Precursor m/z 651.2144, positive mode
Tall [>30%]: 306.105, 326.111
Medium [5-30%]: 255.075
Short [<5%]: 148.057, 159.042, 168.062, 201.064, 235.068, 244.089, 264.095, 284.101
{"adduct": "[2M+H]+", "neutral_mass": "325.1038", "formula": "C15H14F3N3O2", "precursor_ion": "C30H29F6N6O4+", "name": "1-[3-(3-{[3-(trifluoromethyl)phenyl]methyl}-1,2,4-oxadiazol-5-yl)azetidin-1-yl]ethan-1-one", "smiles": "CC(=O)N1CC(c2nc(Cc3cccc(C(F)(F)F)c3)no2)C1", "instrument": "Bruker timsTOF Pro 2", "collision_energy": "stepped 20/40/60 eV", "ccs": "237.2"}
